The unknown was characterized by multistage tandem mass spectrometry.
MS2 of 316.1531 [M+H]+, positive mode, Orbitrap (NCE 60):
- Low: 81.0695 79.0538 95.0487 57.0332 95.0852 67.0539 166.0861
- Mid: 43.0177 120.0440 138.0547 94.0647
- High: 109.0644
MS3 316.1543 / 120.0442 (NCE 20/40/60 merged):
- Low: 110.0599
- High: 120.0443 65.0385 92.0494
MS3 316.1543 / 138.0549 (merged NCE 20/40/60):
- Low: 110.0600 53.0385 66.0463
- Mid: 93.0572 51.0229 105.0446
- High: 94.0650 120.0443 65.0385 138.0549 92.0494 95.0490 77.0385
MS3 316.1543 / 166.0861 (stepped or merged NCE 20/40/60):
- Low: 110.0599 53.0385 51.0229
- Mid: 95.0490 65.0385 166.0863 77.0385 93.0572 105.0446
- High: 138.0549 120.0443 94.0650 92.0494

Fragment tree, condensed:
C18H22NO4+, minus C11H16O3 gives C7H6NO+
C18H22NO4+, minus C11H14O2 gives C7H8NO2+
C18H22NO4+, minus C9H10O2 gives C9H12NO2+
formula: C18H21NO4
smiles: CCOC(=O)c1ccc(NC(=O)CCc2ccc(CC)o2)cc1
